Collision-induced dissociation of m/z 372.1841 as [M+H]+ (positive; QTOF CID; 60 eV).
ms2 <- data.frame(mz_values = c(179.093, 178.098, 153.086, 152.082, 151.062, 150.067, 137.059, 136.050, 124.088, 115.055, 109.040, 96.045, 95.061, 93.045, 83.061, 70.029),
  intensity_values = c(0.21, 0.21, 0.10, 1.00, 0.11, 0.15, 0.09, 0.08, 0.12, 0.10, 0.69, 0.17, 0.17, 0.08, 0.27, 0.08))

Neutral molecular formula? C19H22FN5O2
What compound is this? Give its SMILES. COc1ccnc(N2CCN(C(=O)NC3CC3c3ccc(F)cc3)CC2)n1
